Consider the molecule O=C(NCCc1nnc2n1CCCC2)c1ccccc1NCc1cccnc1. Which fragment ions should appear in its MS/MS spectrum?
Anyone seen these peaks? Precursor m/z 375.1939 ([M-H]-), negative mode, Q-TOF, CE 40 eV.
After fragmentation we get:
strong (>30%): 208.088
medium (5-30%): 209.071 226.099
weak (<5%): 78.034 102.035 103.030 116.039 145.040 181.077
